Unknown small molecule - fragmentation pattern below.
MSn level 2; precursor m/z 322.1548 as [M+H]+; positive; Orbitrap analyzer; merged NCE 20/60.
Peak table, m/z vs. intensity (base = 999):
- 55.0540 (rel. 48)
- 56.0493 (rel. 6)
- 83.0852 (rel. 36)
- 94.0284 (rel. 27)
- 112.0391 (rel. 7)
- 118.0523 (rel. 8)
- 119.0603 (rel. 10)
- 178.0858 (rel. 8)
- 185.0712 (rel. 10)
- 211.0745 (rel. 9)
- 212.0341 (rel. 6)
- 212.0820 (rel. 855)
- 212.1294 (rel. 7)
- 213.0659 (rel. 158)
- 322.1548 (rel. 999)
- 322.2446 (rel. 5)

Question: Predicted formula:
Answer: C19H19N3O2
Question: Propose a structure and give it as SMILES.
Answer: O=C(Nc1ccc(-c2nc3ncccc3o2)cc1)C1CCCCC1
